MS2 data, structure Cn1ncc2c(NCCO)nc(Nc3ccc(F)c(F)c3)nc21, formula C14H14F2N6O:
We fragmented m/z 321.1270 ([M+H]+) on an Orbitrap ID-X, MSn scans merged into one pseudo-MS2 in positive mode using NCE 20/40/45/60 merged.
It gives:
big peaks [> 30 %]: 321.1269 [C14H15F2N6O+]
mid-size peaks [5–30 %]: 44.0495 [C2H6N+]; 121.0508; 123.0664; 124.0504; 146.0460 [C6H4N5+]; 148.0617 [C6H6N5+]; 167.0927; 260.0741 [C12H8F2N5+]; 277.1009 [C12H11F2N6+]; 303.1165 [C14H13F2N6+]
small peaks [≤ 5 %]: 79.0289; 94.0399; 235.0792; 261.0582
